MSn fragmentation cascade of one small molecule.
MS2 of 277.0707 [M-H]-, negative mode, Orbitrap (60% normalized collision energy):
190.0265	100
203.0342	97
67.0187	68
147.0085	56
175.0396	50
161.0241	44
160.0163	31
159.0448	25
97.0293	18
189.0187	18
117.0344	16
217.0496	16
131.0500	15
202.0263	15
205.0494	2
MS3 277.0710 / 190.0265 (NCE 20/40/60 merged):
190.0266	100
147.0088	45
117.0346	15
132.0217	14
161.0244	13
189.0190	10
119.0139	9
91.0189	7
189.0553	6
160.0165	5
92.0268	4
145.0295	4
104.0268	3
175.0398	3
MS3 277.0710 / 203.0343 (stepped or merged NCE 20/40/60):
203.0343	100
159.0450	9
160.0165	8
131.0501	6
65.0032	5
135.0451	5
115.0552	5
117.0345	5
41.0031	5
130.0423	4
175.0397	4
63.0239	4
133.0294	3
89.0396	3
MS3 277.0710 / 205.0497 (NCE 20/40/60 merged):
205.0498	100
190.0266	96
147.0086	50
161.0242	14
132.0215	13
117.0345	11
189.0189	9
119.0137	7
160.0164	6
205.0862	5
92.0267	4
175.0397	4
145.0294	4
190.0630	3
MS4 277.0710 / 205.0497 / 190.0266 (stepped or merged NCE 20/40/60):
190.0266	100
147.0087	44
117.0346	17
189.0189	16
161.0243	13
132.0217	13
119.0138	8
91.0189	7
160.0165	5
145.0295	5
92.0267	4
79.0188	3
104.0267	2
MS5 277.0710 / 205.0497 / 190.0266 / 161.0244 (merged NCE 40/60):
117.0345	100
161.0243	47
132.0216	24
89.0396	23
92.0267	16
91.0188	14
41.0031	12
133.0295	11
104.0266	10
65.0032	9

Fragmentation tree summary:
C14H13O6-, minus C4H7O2 gives C10H6O4-
C14H13O6-, minus C3H6O2 gives C11H7O4-
C14H13O6-, minus C3H4O2 gives C11H9O4-, minus CH3 gives C10H6O4-, minus CHO gives C9H5O3-
{"formula": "C14H14O6", "class": "Benzopyrans / 1-benzopyrans", "smiles": "COc1cc(OC)c2c(=O)cc(CCC(=O)O)oc2c1"}
